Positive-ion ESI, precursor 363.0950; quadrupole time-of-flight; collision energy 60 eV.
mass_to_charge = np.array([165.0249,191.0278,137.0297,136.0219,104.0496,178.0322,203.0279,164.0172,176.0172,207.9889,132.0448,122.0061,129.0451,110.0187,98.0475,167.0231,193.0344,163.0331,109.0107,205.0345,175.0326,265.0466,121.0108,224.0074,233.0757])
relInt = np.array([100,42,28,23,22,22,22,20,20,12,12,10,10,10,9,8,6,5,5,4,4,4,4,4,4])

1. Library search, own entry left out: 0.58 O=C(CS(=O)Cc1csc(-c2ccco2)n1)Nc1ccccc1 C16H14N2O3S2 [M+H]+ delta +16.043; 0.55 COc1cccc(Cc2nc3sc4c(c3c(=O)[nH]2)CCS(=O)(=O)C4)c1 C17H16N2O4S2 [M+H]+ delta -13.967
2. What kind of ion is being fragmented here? [M+H]+
3. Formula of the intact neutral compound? C16H18N4O2S2
4. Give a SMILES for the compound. n1(CCC)c(SCc2nnc(C)o2)nc2sc3c(c2c1=O)CCC3
